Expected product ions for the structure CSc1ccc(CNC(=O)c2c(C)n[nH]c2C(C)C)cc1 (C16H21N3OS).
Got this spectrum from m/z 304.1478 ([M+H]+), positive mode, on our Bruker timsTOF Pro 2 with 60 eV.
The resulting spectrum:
- 77.0390:4 C6H5+
- 78.0466:11 C6H6+
- 83.0606:13 C4H7N2+
- 91.0548:3 C7H7+
- 104.0625:2
- 106.0656:3 C7H8N+
- 108.0687:2 C6H8N2+
- 109.0405:5 C5H5N2O+
- 109.0771:7 C6H9N2+
- 121.0114:33 C7H5S+
- 122.0193:100 C7H6S+
- 135.0561:4 C7H7N2O+
- 137.0428:68 C8H9S+
- 139.0387:4
- 149.0718:4 C8H9N2O+
CCS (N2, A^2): 182.4
